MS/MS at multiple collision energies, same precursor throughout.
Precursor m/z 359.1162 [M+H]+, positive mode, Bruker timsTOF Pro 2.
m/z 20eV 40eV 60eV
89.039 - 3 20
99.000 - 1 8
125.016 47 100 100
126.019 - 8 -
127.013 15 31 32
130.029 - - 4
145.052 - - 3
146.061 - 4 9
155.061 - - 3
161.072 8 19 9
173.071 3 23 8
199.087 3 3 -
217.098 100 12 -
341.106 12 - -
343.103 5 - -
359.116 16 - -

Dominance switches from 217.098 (C12H13N2O2+) to 125.016 (C7H6Cl+) across the collision energy range.
From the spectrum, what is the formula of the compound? C19H19ClN2O3
Propose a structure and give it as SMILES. Cc1nn(CC(O)COCc2ccccc2Cl)c(=O)c2ccccc12
